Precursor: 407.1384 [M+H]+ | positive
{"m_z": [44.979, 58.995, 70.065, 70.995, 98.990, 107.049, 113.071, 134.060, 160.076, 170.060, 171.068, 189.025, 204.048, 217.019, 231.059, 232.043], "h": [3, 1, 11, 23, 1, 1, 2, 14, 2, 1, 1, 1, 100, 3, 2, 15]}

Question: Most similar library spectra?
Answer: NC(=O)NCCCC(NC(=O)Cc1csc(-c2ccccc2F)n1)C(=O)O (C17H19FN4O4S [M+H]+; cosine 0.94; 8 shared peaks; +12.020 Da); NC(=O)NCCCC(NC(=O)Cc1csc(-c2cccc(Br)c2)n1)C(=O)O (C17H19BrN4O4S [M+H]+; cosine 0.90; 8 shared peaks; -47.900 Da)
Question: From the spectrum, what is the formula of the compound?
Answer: C18H22N4O5S
Question: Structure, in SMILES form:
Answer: COc1ccccc1-c1nc(CC(=O)NC(CCCNC(N)=O)C(=O)O)cs1
Question: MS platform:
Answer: Orbitrap ID-X
Question: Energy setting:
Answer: 60% (normalized)
